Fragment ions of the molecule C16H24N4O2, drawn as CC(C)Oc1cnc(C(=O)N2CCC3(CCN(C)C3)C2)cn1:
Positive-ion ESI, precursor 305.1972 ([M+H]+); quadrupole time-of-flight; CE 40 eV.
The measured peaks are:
strong (>30%): 95.0241 123.0192 124.1125 152.0462 263.1509
medium (5-30%): 96.0811 110.0967 141.1384
Ion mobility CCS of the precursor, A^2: 186.4
